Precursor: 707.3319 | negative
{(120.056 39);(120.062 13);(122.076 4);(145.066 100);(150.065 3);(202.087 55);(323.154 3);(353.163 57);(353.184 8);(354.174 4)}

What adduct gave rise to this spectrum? [2M-H]-. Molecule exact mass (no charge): 354.1692. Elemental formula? C19H22N4O3. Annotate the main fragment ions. 353.163 C19H21N4O3-, 202.087 C12H12NO2-, 145.066 C10H9O-. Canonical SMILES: CCc1c(C(=O)N(C)CC2OCCC2c2ncn[nH]2)oc2ccccc12. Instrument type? Bruker timsTOF Pro 2. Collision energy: 60 eV. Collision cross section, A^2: 255.8.
